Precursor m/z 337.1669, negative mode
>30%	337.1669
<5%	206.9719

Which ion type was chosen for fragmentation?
[M-H]-
Formula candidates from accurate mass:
C19H22N4O2 (-0.3 ppm), C18H26O6 (+3.7 ppm), C16H23FN4O3 (-3.7 ppm); 19 CHNOPSFCl formulas within 5 ppm
Empirical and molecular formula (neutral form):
C19H22N4O2
Instrument:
Orbitrap ID-X
Collision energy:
NCE 20%
